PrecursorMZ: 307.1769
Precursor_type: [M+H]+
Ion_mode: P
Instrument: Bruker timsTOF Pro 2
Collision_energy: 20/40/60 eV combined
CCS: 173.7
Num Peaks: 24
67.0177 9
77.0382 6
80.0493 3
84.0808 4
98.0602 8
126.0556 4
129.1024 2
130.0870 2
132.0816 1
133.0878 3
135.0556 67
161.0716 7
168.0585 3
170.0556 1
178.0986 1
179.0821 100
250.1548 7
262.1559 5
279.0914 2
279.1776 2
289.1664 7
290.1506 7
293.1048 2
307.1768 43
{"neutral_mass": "306.1692", "precursor_ion": "C15H23N4O3+", "fragments": "290.1506 C15H20N3O3+, 179.0821 C9H11N2O2+, 135.0556 C7H7N2O+, 98.0602 C5H8NO+, 67.0177 C4H3O+", "neutral_losses": "H3N (ammonia) to 290.1506", "formula": "C15H22N4O3", "rdbe": "7", "groups": "amide, lactam, piperazine, pyrazole", "smiles": "CC1Cc2c(C(=O)N3CC(=O)NC(C)(C)C3)n[nH]c2C(C)O1", "name": "rac-4-[(5R,7S)-5,7-dimethyl-1H,4H,5H,7H-pyrano[3,4-c]pyrazole-3-carbonyl]-6,6-dimethylpiperazin-2-one"}
